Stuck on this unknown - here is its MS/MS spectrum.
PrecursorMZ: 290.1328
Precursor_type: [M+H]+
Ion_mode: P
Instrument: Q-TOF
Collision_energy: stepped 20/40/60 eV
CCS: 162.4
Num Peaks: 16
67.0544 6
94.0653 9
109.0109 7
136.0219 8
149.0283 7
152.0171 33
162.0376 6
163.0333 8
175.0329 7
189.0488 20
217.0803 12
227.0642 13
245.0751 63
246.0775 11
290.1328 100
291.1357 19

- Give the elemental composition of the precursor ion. C15H20N3OS+
- Product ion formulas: 245.0751 C13H13N2OS+; 227.0642 C13H11N2S+; 189.0488 C10H9N2S+
- Which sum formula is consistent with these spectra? C15H19N3OS
- Write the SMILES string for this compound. CN(C)C(=O)C1CCCN(c2nc3ccccc3s2)C1
